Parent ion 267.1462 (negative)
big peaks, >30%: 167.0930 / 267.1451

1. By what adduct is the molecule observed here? [M-H]-
2. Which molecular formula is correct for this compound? C12H20N4O3
3. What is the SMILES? CC(C)(C)OC(=O)N1CCCC(c2n[nH]c(=O)[nH]2)C1
4. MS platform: Orbitrap ID-X
5. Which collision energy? NCE 20
